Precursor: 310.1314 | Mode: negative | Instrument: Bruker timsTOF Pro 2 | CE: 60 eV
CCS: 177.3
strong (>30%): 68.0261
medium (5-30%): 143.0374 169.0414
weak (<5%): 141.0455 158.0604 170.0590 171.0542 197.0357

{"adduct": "[M-H]-", "neutral_mass": "311.1382", "formula": "C16H17N5O2", "groups": "amide, methoxy, benzene ring, pyridine", "smiles": "COc1cc(CNC(=O)C(C)n2cncn2)c2ccccc2n1", "name": "N-[(2-methoxyquinolin-4-yl)methyl]-2-(1H-1,2,4-triazol-1-yl)propanamide"}
